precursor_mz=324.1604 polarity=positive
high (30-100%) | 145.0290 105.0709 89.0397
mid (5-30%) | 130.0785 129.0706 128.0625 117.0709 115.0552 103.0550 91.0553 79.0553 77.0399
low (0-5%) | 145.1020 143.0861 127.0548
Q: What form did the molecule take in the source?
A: [M+H]+
Q: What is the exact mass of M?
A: 323.1521
Q: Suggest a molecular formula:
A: C20H21NO3
Q: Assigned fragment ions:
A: 145.0290 C9H5O2+, 105.0709 C8H9+, 89.0397 C7H5+
Q: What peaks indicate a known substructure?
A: 91.0553 = benzyl/tropylium, 77.0399 = phenyl
Q: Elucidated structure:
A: Cc1ccc(CC(CO)CNC(=O)c2cc3ccccc3o2)cc1
Q: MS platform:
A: Bruker timsTOF Pro 2
Q: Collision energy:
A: 60 eV
Q: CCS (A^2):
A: 176.7
